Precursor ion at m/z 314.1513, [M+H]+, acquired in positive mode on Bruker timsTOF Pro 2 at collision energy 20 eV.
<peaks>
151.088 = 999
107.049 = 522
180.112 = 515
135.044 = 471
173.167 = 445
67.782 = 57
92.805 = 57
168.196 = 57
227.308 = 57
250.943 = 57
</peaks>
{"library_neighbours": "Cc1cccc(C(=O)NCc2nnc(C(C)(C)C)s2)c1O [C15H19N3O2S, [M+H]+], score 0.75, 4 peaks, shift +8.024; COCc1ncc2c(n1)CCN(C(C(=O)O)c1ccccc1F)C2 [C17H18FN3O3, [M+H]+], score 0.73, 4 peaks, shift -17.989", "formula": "C17H19N3O3", "precursor_ion": "C17H20N3O3+", "fragments": "180.112 C9H14N3O+, 151.088 C8H11N2O+, 135.044 C8H7O2+, 107.049 C7H7O+", "groups": "carboxylic acid; methoxy; tertiary amine; benzene ring; pyrimidine", "smiles": "COCc1ncc2c(n1)CCN(Cc1ccc(C(=O)O)cc1)C2", "name": "4-{[2-(methoxymethyl)-5H,6H,7H,8H-pyrido[4,3-d]pyrimidin-6-yl]methyl}benzoic acid"}
